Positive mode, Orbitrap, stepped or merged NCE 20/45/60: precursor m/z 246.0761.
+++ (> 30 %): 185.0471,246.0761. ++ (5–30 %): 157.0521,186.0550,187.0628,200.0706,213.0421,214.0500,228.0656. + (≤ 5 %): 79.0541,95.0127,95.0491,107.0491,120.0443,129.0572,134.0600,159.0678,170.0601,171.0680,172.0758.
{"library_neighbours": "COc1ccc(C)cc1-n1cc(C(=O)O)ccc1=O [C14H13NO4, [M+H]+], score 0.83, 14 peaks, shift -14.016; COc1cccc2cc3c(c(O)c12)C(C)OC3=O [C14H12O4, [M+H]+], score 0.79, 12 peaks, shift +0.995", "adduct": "[M+H]+", "formula": "C13H11NO4", "fragments": "214.0500 C12H8NO3+; 213.0421 C12H7NO3+; 200.0706 C12H10NO2+; 185.0471 C11H7NO2+; 157.0521 C10H7NO+", "smiles": "COc1ccccc1-n1cc(C(=O)O)ccc1=O"}
